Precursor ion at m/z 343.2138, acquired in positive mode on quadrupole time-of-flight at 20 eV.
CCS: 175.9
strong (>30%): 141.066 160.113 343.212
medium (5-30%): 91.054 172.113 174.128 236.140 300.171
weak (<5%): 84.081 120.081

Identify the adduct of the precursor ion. [M+H]+. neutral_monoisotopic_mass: 342.2056. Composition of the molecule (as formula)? C19H26N4O2. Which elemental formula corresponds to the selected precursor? C19H27N4O2+. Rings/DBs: 9. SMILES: CN(CC1CCN(Cc2ccccc2)C1)c1cc(=O)n(C)c(=O)n1C.
